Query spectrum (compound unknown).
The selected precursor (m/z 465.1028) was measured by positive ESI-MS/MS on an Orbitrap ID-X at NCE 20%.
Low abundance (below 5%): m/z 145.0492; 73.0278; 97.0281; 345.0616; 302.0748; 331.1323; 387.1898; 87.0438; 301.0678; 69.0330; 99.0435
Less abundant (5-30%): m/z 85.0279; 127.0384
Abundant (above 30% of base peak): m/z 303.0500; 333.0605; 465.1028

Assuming [M+H]+, subtracting the adduct gives 465.1028 - 1.0073 = 464.0955 Da for the neutral.
There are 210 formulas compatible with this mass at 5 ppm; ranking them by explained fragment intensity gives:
C17H16F4N4O7 0.0 ppm, 99%
C15H13FN10O7 +0.5 ppm, 99%
C16H17N8O7P -0.6 ppm, 99%
C21H20O12 +0.1 ppm, 97%
Coverage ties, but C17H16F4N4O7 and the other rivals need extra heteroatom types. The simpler C21H20O12 is right (+0.1 ppm; RDBE 12).
Diagnostic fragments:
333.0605 C16H13O8+, loss of an anhydropentose (C5H8O4)
303.0500 C15H11O7+, loss of an anhydrohexose (C6H10O5)
145.0492 C6H9O4+, loss of C15H12O8
127.0384 C6H7O3+, loss of C15H14O9
85.0279 C4H5O2+, loss of C17H16O10
Record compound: quercetin-3'-glucoside [C21H20O12] O=c1c(O)c(-c2ccc(O)c(OC3OC(CO)C(O)C(O)C3O)c2)oc2cc(O)cc(O)c12
Assign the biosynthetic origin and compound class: Shikimates and Phenylpropanoids; Flavonoids
Isolated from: Gossypium hirsutum, Gossypium arboreum
